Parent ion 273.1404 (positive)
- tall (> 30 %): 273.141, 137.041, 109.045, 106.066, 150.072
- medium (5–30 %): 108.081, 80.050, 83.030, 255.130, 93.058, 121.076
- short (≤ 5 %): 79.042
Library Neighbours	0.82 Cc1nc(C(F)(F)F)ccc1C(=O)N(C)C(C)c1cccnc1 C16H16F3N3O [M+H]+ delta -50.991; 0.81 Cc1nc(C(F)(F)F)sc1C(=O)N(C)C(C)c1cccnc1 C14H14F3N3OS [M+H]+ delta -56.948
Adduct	[M+H]+
Formula	C16H17FN2O
Precursor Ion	C16H18FN2O+
Fragments	137.041 C8H6FO+, 109.045 C7H6F+, 106.066 C7H8N+
Diagnostic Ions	109.045 = fluorobenzyl
Smiles	N(C)(C(=O)c1ccc(F)c(C)c1)C(C)c1cccnc1
Instrument	Bruker timsTOF Pro 2
Collision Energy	20/40/60 eV combined
Ccs	168.9
